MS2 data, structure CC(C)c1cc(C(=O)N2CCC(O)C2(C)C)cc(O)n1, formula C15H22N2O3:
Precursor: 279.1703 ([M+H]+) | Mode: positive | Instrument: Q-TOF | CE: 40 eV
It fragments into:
+++, above 30% of base peak: [136.076 [C8H10NO+],137.084 [C8H11NO+],164.071 [C9H10NO2+],193.098 [C10H13N2O2+],279.172 [C15H23N2O3+]]
++, 5-30%: [81.070 [C6H9+],91.055,93.070,95.049 [C6H7O+],108.081 [C7H10N+],138.092 [C8H12NO+],151.100,179.119 [C10H15N2O+],181.098 [C9H13N2O2+],207.114 [C11H15N2O2+]]
+, below 5%: [77.038 [C6H5+],79.054 [C6H7+],118.065 [C8H8N+],146.061 [C9H8NO+],264.147 [C14H20N2O3+]]
